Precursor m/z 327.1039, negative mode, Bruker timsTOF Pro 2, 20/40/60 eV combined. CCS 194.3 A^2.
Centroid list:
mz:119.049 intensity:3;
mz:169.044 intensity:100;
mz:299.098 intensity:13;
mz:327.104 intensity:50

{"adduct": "[M-H]-", "neutral_mass": "328.1106", "candidate_formulas": "C15H16N6OS (+1.7 ppm), C11H16N6O6 (-6.0 ppm), C17H17ClN4O (+6.4 ppm); 65 CHNOPSFCl formulas within 10 ppm", "formula": "C15H16N6OS", "rdbe": "11", "smiles": "c1nc(CCC)sc1C(=O)NCc1ccc(-c2nnn[nH]2)cc1"}
